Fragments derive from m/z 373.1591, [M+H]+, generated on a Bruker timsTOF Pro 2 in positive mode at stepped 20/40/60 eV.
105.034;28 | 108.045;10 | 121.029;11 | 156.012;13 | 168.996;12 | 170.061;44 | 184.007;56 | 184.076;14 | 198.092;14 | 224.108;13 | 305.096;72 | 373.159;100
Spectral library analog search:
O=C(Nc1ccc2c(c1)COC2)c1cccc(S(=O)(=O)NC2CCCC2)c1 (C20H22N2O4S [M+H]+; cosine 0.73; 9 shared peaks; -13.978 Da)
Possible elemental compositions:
C10H25FN8O2S2 (-2.1 ppm), C20H24N2O3S (+2.8 ppm), C16H28F3O2PS (+5.0 ppm), C22H22F2O3 (-5.0 ppm); 93 CHNOPSFCl formulas within 10 ppm
From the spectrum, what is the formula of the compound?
C20H24N2O3S
Which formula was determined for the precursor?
C20H25N2O3S+
What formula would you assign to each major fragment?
305.096 C15H17N2O3S+, 184.007 C7H6NO3S+, 105.034 C7H5O+
Which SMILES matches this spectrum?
Cc1cccc(NC(=O)c2cccc(S(=O)(=O)NC3CCCC3)c2)c1C
What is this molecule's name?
3-(cyclopentylsulfamoyl)-N-(2,3-dimethylphenyl)benzamide
